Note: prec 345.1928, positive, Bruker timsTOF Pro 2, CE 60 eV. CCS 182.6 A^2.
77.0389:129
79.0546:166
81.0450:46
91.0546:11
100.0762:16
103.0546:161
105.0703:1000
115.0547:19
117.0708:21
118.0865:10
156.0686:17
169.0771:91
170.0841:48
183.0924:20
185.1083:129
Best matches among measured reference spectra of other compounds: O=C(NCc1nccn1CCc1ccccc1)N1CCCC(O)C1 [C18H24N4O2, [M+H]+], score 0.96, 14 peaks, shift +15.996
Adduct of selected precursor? [M+H]+
Proposed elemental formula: C18H24N4O3
Determine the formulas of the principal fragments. 185.1083 C12H13N2+, 105.0703 C8H9+, 103.0546 C8H7+, 79.0546 C6H7+, 77.0389 C6H5+
Neutral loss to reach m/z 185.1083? C6H12N2O3
Informative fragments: 77.0389 = phenyl
What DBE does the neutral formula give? 9
Substructures: alcohol, urea, benzene ring, pyrrolidine, imidazole
What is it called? (2S,4S)-4-hydroxy-2-(hydroxymethyl)-N-{[1-(2-phenylethyl)-1H-imidazol-2-yl]methyl}pyrrolidine-1-carboxamide
Which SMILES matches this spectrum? O=C(NCc1nccn1CCc1ccccc1)N1CC(O)CC1CO
